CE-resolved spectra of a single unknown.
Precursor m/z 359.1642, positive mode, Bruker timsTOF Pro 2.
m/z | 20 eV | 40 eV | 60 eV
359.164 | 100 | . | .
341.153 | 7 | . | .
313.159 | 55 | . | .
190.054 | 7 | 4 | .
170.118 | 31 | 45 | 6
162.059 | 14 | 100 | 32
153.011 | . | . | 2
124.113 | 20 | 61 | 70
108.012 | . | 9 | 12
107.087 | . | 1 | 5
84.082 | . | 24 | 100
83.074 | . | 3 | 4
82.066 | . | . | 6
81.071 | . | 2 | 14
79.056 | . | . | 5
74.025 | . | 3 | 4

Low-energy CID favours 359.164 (C16H27N2O5S+), whereas high-energy CID favours 84.082 (C5H10N+).
adduct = [M+H]+
fragments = 313.159 C15H25N2O3S+; 170.118 C9H16NO2+; 162.059 C6H12NO2S+; 124.113 C8H14N+; 108.012 C2H6NO2S+; 84.082 C5H10N+; 81.071 C6H9+
formula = C16H26N2O5S
smiles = CS(=O)(=O)N1CCCC(C(=O)N2C(C(=O)O)CC3CCCCC32)C1
name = 1-(1-methanesulfonylpiperidine-3-carbonyl)-octahydro-1H-indole-2-carboxylic acid
